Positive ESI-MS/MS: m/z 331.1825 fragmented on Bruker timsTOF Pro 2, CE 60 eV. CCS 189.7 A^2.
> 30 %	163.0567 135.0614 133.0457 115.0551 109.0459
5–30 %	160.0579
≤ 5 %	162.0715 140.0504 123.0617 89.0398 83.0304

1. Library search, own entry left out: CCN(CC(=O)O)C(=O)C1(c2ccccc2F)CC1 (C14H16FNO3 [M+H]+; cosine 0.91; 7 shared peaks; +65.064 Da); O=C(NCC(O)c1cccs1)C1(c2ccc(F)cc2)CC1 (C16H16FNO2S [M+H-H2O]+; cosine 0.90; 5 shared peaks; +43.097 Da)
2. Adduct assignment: [M+H]+
3. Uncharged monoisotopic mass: 330.1744
4. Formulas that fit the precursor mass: C19H23FN2O2 (+2.6 ppm), C14H24ClFN6 (+5.2 ppm), C22H22N2O (+6.1 ppm), C9H27FN8S2 (-9.7 ppm), C12H28FN2O5P (+9.8 ppm); 39 CHNOPSFCl formulas within 10 ppm
5. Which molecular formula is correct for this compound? C19H23FN2O2
6. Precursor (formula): C19H24FN2O2+
7. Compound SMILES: c1(C)cc(C=Cc2nnc(C3CCOC3C(C)(C)C)o2)ccc1F
